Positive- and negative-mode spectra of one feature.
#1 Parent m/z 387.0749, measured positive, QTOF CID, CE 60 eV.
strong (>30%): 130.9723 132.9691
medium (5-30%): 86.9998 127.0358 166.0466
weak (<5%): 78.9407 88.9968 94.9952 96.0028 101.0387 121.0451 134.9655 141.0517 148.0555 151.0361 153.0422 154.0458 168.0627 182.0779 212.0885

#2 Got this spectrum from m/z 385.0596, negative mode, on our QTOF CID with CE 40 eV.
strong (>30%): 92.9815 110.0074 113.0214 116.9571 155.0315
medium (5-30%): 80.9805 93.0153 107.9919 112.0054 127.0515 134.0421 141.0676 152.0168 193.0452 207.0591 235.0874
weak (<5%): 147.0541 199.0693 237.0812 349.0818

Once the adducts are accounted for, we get 386.0676 from 387.0749 as [M+H]+; 386.0669 from 385.0596 as [M-H]-.
What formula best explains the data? C17H17ClF2N2O2S. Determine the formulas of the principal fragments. from the [M+H]+ precursor, 182.0779 C10H10F2N+, 168.0627 C9H8F2N+, 166.0466 C9H6F2N+, 141.0517 C8H7F2+, 127.0358 C7H5F2+. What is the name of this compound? N-[(5-chlorothiophen-2-yl)methyl]-2-[2-(2,4-difluorophenyl)morpholin-4-yl]acetamide. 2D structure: O=C(CN1CCOC(c2ccc(F)cc2F)C1)NCc1ccc(Cl)s1.
